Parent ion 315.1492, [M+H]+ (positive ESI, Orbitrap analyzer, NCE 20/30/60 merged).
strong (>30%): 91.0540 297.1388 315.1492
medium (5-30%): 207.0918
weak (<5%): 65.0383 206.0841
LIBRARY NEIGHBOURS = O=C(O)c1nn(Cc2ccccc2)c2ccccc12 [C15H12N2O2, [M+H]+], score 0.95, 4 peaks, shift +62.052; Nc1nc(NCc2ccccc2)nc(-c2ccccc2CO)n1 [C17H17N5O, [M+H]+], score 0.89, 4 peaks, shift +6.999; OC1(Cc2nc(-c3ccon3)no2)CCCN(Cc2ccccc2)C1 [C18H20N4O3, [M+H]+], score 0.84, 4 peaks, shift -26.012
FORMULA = C21H18N2O
FRAGMENTS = 297.1388 C21H17N2+; 207.0918 C14H11N2+; 91.0540 C7H7+
GROUPS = alcohol; benzene ring; imidazole
SMILES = C(c1ccccc1)n1c(C(O)c2ccccc2)nc2ccccc21
